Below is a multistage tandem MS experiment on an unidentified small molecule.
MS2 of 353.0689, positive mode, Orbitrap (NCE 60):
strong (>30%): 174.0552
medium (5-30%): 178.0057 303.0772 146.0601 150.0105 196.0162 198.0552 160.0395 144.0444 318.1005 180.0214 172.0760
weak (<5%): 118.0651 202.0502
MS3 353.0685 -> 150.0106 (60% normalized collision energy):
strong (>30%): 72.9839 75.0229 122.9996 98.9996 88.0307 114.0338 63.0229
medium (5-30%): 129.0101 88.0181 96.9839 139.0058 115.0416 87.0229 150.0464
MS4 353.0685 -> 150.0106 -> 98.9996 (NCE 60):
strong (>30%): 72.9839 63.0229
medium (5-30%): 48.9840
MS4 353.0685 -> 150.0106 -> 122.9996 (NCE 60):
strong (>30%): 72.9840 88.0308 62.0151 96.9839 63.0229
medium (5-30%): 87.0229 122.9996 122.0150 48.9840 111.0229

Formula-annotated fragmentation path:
C19H14ClN2O3+ -(C11H9NO3)-> C8H5ClN+ -(C3HN)-> C5H4Cl+
C19H14ClN2O3+ -(C11H9NO3)-> C8H5ClN+ -(CHN)-> C7H4Cl+
1. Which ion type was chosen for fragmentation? [M+H]+
2. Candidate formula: C19H13ClN2O3
3. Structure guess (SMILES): Cn1c2c(c3cc(O)ccc31)C(=O)C(Nc1ccc(Cl)cc1)=CC2=O
4. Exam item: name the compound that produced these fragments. Antifungal agent 1
